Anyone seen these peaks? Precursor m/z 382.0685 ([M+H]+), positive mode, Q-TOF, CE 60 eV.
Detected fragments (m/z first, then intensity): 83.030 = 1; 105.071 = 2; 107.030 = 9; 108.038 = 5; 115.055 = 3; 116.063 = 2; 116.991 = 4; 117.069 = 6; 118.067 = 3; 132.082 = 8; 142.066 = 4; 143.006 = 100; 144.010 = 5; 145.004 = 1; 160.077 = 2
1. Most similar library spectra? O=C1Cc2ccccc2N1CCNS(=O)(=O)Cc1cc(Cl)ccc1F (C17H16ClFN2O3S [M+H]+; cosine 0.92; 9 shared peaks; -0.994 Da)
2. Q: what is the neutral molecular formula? C18H17ClFNO3S
3. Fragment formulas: 143.006 C7H5ClF+; 117.069 C9H9+; 108.038 C7H5F+; 107.030 C7H4F+
4. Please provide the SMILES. O=C(CS(=O)(=O)Cc1c(F)cccc1Cl)N1CCc2ccccc2C1
